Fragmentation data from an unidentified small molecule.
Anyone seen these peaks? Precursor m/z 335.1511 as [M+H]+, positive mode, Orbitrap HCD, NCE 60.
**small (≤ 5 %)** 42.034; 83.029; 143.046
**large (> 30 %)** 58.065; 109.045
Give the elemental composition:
C16H19FN4O3
In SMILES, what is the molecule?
Cn1c(C(C)(C)N)nc(C(=O)NCc2ccc(F)cc2)c(O)c1=O
